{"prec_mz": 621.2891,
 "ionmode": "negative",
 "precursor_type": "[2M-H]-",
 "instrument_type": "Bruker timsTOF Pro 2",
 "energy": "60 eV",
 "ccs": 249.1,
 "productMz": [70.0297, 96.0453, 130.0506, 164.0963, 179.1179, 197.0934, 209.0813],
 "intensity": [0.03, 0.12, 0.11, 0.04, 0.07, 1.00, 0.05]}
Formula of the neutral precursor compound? C14H21N3O5. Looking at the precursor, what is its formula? C28H41N6O10-. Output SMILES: CC(C)(C)c1noc(CCC(=O)N2CCOCC2C(=O)O)n1.
